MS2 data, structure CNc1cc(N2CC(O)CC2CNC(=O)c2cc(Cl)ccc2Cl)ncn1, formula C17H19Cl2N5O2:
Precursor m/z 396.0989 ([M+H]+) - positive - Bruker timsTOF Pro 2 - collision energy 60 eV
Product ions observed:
mz,intensity,formula
207.125,272,C10H15N4O+
189.114,227,C10H13N4+
175.098,45,C9H11N4+
172.957,999,C7H3Cl2O+
167.093,106,C7H11N4O+
163.097,96,C8H11N4+
149.083,294,C7H9N4+
147.080,73,
145.077,147,
144.961,308,C6H3Cl2+
138.090,47,
137.083,76,C6H9N4+
135.067,64,
125.083,44,C5H9N4+
123.057,152,
109.064,90,
104.050,104,
95.061,107,C5H7N2+
82.066,43,C5H8N+
81.045,120,C4H5N2+
CCS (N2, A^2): 193.7
